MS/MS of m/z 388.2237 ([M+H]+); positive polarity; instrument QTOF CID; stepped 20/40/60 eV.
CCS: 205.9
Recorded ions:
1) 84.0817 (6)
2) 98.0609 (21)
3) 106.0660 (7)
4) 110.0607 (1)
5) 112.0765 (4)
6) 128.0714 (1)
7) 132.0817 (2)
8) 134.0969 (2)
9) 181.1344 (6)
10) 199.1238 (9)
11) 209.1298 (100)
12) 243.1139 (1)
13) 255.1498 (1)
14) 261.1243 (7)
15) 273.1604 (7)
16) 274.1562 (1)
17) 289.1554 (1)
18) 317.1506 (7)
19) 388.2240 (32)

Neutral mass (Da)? 387.2158. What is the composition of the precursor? C21H30N3O4+. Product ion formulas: 317.1506 C17H21N2O4+, 273.1604 C16H21N2O2+, 261.1243 C14H17N2O3+, 209.1298 C11H17N2O2+, 199.1238 C13H15N2+, 106.0660 C7H8N+, 98.0609 C5H8NO+, 84.0817 C5H10N+. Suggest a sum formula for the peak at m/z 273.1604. C16H21N2O2+. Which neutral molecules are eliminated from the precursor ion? C4H9N (pyrrolidine) to 317.1506. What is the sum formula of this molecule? C21H29N3O4. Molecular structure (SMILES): c1cc(CC(C)C(=O)O)ccc1NC(=O)C1CCCN(C(=O)N2CCCC2)C1.
